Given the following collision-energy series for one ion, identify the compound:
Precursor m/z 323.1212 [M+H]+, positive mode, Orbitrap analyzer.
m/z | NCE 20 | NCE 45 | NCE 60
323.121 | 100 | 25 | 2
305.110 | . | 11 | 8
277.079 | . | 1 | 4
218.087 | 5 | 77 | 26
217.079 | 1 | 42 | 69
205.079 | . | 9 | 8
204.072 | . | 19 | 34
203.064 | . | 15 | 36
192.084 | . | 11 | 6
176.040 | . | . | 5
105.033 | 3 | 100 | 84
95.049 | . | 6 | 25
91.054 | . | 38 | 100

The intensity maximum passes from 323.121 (C19H19N2OS+) at low energy to 91.054 (C7H7+) at high energy.
Annotate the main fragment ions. 305.110 C19H17N2S+, 218.087 C12H14N2S+, 217.079 C12H13N2S+, 204.072 C11H12N2S+, 203.064 C11H11N2S+, 192.084 C11H14NS+, 105.033 C7H5O+, 91.054 C7H7+
Give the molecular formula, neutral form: C19H18N2OS
Propose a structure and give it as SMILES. Cc1nc(SCC(=O)c2ccccc2)c(C#N)c2c1CCCC2
